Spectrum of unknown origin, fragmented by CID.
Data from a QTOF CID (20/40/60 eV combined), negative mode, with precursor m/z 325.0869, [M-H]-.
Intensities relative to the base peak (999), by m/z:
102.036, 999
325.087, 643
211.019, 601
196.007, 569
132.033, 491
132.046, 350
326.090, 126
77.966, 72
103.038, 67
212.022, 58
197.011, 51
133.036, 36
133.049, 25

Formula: C14H18N2O5S
Smiles: CCC(C)C(NS(=O)(=O)c1ccc(C#N)cc1OC)C(=O)O
